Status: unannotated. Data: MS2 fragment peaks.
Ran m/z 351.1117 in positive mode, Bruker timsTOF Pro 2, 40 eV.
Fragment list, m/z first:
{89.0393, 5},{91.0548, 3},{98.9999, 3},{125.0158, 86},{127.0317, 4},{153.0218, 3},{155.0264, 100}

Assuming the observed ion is [M+H]+, M is 351.1117 - 1.0073 = 350.1044 Da.
Elemental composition C17H19ClN2O4 (+3.1 ppm, RDBE 9), picked from 106 formulas within 10 ppm.
Fragment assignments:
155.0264 C8H8ClO+, loss of C9H12N2O3
127.0317 C7H8Cl+, loss of C10H12N2O4
125.0158 C7H6Cl+, loss of C10H14N2O4; chlorobenzyl
91.0548 C7H7+, loss of C10H13ClN2O4; benzyl/tropylium
89.0393 C7H5+, loss of C10H15ClN2O4
Conclusion: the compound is COc1cc(Cl)ccc1Cn1cc(C2OCCCC2C(=O)O)cn1, formula C17H19ClN2O4.
